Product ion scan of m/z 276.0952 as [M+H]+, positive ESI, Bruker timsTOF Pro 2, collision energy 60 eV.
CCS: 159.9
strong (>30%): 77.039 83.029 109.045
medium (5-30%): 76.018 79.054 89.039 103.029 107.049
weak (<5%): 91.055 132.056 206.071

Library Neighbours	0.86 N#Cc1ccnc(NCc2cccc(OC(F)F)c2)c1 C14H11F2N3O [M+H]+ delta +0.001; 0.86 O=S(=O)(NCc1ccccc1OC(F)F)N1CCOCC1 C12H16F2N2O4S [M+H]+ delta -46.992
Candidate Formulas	C7H18ClN3O6 (-1.8 ppm), C12H16F2NO2P (-2.7 ppm), C14H11F2N3O (+3.3 ppm), C10H17ClF3NO2 (-7.5 ppm), C10H20Cl2FNO2 (+8.8 ppm); 29 CHNOPSFCl formulas within 10 ppm
Formula	C14H11F2N3O
Diagnostic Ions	77.039 = phenyl
Smiles	N#Cc1ccc(NCc2ccccc2OC(F)F)nc1
Name	6-({[2-(difluoromethoxy)phenyl]methyl}amino)pyridine-3-carbonitrile
